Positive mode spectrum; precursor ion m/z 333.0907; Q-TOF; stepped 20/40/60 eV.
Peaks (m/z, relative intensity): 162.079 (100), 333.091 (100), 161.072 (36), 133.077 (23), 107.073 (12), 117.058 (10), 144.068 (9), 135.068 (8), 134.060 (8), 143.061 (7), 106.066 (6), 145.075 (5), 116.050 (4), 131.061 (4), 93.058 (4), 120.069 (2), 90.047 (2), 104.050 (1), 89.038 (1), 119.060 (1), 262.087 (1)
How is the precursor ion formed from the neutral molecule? [M+H]+. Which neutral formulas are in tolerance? C9H16N8O2S2 (-1.0 ppm), C16H16N2O4S (+1.0 ppm), C13H23ClF2OS2 (-3.8 ppm), C11H16F4N2O3S (+5.0 ppm), C16H13FN2O5 (+7.8 ppm); 86 CHNOPSFCl formulas within 10 ppm. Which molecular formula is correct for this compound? C16H16N2O4S. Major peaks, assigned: 162.079 C9H10N2O+, 161.072 C9H9N2O+, 133.077 C8H9N2+. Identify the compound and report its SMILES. COc1ccccc1S(=O)(=O)Nc1ccc2c(c1)CCC(=O)N2.
